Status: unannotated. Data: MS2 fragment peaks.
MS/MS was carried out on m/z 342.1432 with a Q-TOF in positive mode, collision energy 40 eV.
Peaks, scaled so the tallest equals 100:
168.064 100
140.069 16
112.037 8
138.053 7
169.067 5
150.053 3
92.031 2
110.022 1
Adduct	[M+H]+
Formula	C16H18F3N3O2
Smiles	C(c1cccc(C#N)c1)N(C)C(=O)C1COCCN1CC(F)(F)F
Name	N-[(3-cyanophenyl)methyl]-N-methyl-4-(2,2,2-trifluoroethyl)morpholine-3-carboxamide
